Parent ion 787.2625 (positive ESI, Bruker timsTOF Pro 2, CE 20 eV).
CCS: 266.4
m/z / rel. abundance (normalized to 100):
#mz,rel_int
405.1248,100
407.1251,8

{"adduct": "[2M+Na]+", "formula": "C21H22N2O3S"}
